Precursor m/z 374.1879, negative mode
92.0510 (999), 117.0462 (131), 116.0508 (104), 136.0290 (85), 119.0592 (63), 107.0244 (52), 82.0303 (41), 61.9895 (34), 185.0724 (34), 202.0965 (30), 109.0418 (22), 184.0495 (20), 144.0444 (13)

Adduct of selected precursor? [M-H]-. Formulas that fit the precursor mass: C15H27ClFN7O (+0.6 ppm), C23H25N3O2 (+1.3 ppm), C13H32ClFN5O2P (-3.8 ppm), C18H31FNO4P (-6.1 ppm), C16H30FN5S2 (+6.7 ppm); 61 CHNOPSFCl formulas within 10 ppm. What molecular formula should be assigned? C23H25N3O2. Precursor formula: C23H24N3O2-. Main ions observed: 136.0290 C6H4N2O2-; 116.0508 C8H6N-; 92.0510 C6H6N-. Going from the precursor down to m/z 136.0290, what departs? C17H20N. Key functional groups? amide, benzene ring, pyrazole. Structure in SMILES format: Cc1ccc(C(C(=O)NCc2cc(=O)n(-c3ccccc3)n2C)C2CC2)cc1. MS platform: Bruker timsTOF Pro 2. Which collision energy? 60 eV. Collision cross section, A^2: 205.9.
